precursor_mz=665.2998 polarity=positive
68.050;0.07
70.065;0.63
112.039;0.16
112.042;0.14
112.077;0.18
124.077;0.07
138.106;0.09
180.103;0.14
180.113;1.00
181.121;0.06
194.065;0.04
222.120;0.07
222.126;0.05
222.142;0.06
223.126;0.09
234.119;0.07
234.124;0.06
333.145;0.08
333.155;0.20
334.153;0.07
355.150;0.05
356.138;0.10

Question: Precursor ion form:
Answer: [2M+H]+
Question: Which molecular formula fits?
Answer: C14H19F3N4O2
Question: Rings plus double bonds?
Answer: 6
Question: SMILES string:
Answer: O=C(CCNCC(F)(F)F)N1CCCC1c1noc(C2CC2)n1
Question: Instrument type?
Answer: Bruker timsTOF Pro 2
Question: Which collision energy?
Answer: 60 eV
Question: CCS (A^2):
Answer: 242.2
